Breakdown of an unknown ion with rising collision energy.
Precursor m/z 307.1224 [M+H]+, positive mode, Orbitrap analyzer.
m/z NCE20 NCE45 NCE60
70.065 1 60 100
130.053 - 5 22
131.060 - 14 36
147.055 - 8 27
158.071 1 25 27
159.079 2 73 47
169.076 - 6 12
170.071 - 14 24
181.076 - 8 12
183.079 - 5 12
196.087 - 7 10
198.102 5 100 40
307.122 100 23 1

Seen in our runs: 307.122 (C14H19N4O2S+) tops the low-energy scan, 70.065 (C4H8N+) tops the high-energy scan.
1. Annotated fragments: 198.102 C12H12N3+, 196.087 C12H10N3+, 181.076 C12H9N2+, 170.071 C10H8N3+, 169.076 C11H9N2+, 159.079 C9H9N3+, 158.071 C9H8N3+, 131.060 C8H7N2+
2. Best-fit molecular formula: C14H18N4O2S
3. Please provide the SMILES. CN(C1CCN(c2cnc3ccccc3n2)C1)S(C)(=O)=O
4. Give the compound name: N-methyl-N-[1-(quinoxalin-2-yl)pyrrolidin-3-yl]methanesulfonamide
